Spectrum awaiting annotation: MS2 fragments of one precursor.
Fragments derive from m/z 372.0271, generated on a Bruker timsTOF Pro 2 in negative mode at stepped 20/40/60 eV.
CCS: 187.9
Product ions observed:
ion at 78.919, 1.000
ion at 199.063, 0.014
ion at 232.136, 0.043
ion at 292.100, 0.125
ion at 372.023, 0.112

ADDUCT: [M-H]-
FORMULA: C15H20BrNO3S
NAME: 3-{1-[2-(5-bromothiophen-2-yl)propanoyl]piperidin-3-yl}propanoic acid
SMILES: CC(C(=O)N1CCCC(CCC(=O)O)C1)c1ccc(Br)s1
